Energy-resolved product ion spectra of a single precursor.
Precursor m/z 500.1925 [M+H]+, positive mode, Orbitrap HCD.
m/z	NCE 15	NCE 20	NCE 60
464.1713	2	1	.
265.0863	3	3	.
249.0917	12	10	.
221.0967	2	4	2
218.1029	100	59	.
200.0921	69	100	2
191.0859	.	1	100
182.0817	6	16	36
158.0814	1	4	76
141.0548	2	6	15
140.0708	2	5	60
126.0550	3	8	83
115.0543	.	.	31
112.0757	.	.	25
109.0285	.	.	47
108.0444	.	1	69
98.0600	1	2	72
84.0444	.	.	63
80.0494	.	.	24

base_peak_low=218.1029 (C9H16NO5+); base_peak_high=191.0859 (C15H11+)
FORMULA	C26H29NO9
SMILES	COCC1OC(OC2OC(=O)C(C(O)c3ccccc3)=C2c2ccccc2)C(NC(C)=O)C(O)C1O
